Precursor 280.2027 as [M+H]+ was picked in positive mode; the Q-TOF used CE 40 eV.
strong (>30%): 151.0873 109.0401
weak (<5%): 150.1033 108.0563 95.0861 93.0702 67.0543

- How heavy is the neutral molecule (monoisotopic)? 279.1947
- Ion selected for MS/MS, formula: C15H26N3O2+
- Major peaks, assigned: 151.0873 C8H11N2O+, 109.0401 C5H5N2O+, 95.0861 C7H11+
- Identify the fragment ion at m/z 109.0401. C5H5N2O+
- Single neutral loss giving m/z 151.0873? C7H15NO
- Neutral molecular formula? C15H25N3O2
- IHD? 5
- Functional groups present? amide; alcohol; pyrazole
- What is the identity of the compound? N-{[1-(2-hydroxyethyl)cyclobutyl]methyl}-5-methyl-1-(propan-2-yl)-1H-pyrazole-3-carboxamide
- Structure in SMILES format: Cc1cc(C(=O)NCC2(CCO)CCC2)nn1C(C)C
